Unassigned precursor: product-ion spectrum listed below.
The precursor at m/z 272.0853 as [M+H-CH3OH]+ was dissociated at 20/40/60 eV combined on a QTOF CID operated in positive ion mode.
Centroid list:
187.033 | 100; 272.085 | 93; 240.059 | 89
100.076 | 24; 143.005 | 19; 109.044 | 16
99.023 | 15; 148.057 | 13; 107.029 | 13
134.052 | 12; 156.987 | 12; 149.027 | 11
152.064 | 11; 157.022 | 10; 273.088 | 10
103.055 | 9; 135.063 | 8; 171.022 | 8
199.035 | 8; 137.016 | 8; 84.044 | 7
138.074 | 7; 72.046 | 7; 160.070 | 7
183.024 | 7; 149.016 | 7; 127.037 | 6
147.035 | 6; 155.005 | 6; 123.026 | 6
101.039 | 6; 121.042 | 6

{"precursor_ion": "C13H16ClFNO2+", "neutral_losses": "CH4O (methanol) to 240.059", "diagnostic_ions": "109.044 = fluorobenzyl; 100.076 = methylene-morpholinium", "formula": "C14H19ClFNO3", "smiles": "COC(CN1CCOC(c2ccc(F)cc2Cl)C1)OC", "name": "2-(2-chloro-4-fluorophenyl)-4-(2,2-dimethoxyethyl)morpholine"}
